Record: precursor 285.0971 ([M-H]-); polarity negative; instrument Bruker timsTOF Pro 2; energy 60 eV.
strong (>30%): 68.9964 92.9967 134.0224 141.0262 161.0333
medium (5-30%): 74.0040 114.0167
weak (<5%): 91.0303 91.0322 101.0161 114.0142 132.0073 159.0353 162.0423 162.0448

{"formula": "C12H13F3N4O", "fragments": "161.0333 C6H4F3N2-; 141.0262 C6H3F2N2-; 91.0303 C5H3N2-; 74.0040 C5N-; 68.9964 CF3-", "smiles": "CC(C)(C#N)CNC(=O)Nc1cc(C(F)(F)F)ccn1", "name": "3-(2-cyano-2,2-dimethylethyl)-1-[4-(trifluoromethyl)pyridin-2-yl]urea"}
